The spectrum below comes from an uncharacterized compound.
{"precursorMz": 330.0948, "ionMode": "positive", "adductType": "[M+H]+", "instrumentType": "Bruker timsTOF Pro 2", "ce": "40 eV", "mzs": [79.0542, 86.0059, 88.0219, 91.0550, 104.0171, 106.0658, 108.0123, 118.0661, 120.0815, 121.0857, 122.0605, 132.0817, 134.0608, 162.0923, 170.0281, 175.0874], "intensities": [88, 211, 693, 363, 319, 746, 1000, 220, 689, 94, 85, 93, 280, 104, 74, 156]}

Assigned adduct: [M+H]+. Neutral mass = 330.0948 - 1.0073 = 329.0875 Da.
Mass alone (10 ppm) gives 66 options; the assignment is C13H19N3O3S2, error +2.2 ppm, RDBE 6.
Annotated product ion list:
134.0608 C8H8NO+, loss of C5H12N2O2S2
120.0815 C8H10N+, loss of C5H10N2O3S2
108.0123 C2H6NO2S+, loss of C11H14N2OS
106.0658 C7H8N+, loss of C6H12N2O3S2
104.0171 C3H6NOS+, loss of C10H14N2O2S
91.0550 C7H7+, loss of C6H13N3O3S2
88.0219 C3H6NS+, loss of C10H14N2O3S
Bond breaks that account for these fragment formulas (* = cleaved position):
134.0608 *C(=O)Nc1cccc(C)c1
108.0123 *S(=O)(=O)N(C)C
106.0658 *Nc1cccc(C)c1
91.0550 *c1cccc(C)c1
Verdict: Cc1cccc(NC(=O)C2CSCN2S(=O)(=O)N(C)C)c1 (formula C13H19N3O3S2).
